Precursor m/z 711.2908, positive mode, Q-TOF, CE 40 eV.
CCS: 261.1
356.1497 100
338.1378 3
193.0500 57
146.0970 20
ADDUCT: [2M+H]+
FORMULA: C20H21NO5
FRAGMENTS: 356.1497 C20H22NO5+; 338.1378 C20H20NO4+; 193.0500 C10H9O4+; 146.0970 C10H12N+
SMILES: COc1cc(C(=O)N2CCc3ccccc3C2CO)cc2c1OCCO2
